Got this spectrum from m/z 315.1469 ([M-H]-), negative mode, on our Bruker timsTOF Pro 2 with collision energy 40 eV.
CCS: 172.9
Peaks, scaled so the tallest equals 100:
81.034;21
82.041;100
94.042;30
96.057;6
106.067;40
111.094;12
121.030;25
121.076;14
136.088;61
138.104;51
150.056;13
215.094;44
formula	C16H20N4O3
smiles	CC(C)Cn1cc(NC(=O)NCc2ccc(C(=O)O)cc2)cn1
